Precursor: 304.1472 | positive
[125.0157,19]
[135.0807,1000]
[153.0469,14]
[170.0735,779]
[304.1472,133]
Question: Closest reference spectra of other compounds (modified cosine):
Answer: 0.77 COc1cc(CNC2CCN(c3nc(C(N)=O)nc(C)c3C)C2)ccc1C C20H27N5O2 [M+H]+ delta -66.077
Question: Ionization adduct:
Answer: [M+H]+
Question: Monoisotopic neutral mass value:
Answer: 303.1390
Question: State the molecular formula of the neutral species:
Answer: C18H22ClNO
Question: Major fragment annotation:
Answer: 170.0735 C9H13ClN+, 135.0807 C9H11O+
Question: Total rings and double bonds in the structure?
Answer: 8
Question: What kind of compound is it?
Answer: Benzene and substituted derivatives / Phenylpropylamines
Question: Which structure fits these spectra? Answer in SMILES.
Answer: c1cccc(CCCNC(C)c2cccc(OC)c2)c1Cl
Question: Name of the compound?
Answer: Tecalcet
Question: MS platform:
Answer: Orbitrap ID-X
Question: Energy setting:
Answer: NCE 15
